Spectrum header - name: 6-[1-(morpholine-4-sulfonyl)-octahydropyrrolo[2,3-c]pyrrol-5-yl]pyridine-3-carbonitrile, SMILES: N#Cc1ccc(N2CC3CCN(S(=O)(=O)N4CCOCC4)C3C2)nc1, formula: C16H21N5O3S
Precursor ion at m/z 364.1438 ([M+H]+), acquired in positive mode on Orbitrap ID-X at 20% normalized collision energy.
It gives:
m/z Height label
82.0651 3 C5H8N+
213.1137 17 C12H13N4+
277.0757 56 C12H13N4O2S+
364.1439 100 C16H22N5O3S+
